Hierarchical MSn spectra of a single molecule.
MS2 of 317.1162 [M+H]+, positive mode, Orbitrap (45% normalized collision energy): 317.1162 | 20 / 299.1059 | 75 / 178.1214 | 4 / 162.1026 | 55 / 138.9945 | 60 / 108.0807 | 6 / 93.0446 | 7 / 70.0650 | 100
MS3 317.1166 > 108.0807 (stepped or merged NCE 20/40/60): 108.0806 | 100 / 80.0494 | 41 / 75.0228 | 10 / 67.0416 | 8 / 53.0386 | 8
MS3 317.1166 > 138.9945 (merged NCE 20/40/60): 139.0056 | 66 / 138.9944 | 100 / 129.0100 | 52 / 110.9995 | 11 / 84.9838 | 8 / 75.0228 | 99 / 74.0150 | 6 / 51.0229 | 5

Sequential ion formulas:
C16H18ClN4O+ -(C9H8ClN3O)-> C7H10N+
C16H18ClN4O+ -(C9H14N4)-> C7H4ClO+
{"formula": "C16H17ClN4O", "smiles": "O=C(NCc1nccc(N2CCCC2)n1)c1cccc(Cl)c1"}
